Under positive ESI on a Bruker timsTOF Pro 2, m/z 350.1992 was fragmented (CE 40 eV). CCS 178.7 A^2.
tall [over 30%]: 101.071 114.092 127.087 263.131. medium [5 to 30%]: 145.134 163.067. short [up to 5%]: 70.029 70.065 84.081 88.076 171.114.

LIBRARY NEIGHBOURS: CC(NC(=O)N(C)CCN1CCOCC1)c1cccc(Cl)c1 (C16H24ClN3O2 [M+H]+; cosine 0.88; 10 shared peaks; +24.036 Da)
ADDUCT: [M+H]+
CANDIDATE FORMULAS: C17H24FN5O2 (+1.5 ppm), C14H28ClF4N3 (+3.3 ppm), C14H25F6N3 (-9.6 ppm); 29 CHNOPSFCl formulas within 10 ppm
FORMULA: C17H24FN5O2
SMILES: CN(CCN1CCOCC1)C(=O)NCCNc1cccc(F)c1C#N
